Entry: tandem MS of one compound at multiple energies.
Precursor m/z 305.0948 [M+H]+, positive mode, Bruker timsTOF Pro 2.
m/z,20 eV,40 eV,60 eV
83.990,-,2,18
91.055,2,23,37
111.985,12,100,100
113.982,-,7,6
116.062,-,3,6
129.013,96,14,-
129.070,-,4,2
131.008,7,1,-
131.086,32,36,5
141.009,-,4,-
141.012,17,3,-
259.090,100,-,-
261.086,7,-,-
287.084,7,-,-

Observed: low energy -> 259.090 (C14H15N2OS+) base peak; high energy -> 111.985 (C4H2NOS+) base peak.
- Assign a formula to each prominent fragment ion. 259.090 C14H15N2OS+, 141.012 C5H5N2OS+, 131.086 C10H11+, 129.013 C4H5N2OS+, 111.985 C4H2NOS+, 91.055 C7H7+, 83.990 C3H2NS+
- Formula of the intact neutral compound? C15H16N2O3S
- Give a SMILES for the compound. c1(C(=O)NCC(CC)(C(=O)O)c2ccccc2)cscn1
- What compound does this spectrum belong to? 2-phenyl-2-{[(1,3-thiazol-4-yl)formamido]methyl}butanoic acid
